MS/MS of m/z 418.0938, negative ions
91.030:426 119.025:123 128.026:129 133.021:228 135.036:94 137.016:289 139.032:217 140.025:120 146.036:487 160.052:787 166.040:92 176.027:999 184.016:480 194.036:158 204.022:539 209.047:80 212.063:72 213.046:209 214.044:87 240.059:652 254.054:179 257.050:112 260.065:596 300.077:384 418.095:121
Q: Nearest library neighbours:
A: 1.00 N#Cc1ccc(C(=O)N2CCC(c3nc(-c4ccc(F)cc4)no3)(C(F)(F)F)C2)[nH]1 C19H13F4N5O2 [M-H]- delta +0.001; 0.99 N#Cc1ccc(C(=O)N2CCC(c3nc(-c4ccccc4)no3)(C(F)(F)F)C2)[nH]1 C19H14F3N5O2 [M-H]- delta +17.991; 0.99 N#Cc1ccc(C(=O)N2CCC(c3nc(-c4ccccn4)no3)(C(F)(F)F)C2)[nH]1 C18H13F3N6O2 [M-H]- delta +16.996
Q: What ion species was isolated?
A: [M-H]-
Q: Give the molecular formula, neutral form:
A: C19H13F4N5O2
Q: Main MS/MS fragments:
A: 160.052 C8H6N3O-; 146.036 C7H4N3O-; 91.030 C5H3N2-
Q: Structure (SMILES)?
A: N#Cc1ccc(C(=O)N2CCC(c3nc(-c4cccc(F)c4)no3)(C(F)(F)F)C2)[nH]1
Q: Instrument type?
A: Bruker timsTOF Pro 2
Q: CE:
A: 40 eV
Q: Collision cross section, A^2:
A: 193.6
